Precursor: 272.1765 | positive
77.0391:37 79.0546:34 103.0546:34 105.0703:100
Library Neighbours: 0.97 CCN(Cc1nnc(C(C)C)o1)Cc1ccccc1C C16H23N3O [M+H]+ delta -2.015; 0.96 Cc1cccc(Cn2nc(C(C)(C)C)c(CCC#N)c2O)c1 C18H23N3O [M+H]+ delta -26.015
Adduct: [M+H]+
Formula: C16H21N3O
Groups: methoxy; tertiary amine; benzene ring; pyrrolidine; imidazole
Smiles: COC1CC(c2ncc[nH]2)N(CCc2ccccc2)C1
Instrument: Bruker timsTOF Pro 2
Collision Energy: 60 eV
